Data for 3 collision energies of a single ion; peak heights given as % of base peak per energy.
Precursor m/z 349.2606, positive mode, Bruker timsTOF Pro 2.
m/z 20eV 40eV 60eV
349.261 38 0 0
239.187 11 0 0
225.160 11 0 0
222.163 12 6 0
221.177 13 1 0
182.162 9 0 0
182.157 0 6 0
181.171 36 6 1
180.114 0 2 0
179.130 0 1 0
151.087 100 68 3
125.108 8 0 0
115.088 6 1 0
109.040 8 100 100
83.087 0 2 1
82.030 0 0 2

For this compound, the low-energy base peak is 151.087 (C8H11N2O+) and the high-energy base peak is 109.040 (C5H5N2O+).
{"adduct": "[M+H]+", "fragments": "239.187 C12H23N4O+, 225.160 C12H21N2O2+, 222.163 C12H20N3O+, 221.177 C12H21N4+, 181.171 C11H21N2+, 151.087 C8H11N2O+, 109.040 C5H5N2O+", "formula": "C19H32N4O2", "smiles": "Cc1nn(C(C)C)cc1C(=O)NC(C)C(C)NC(=O)C1CCCCC1", "name": "N-(3-{[3-methyl-1-(propan-2-yl)-1H-pyrazol-4-yl]formamido}butan-2-yl)cyclohexanecarboxamide"}
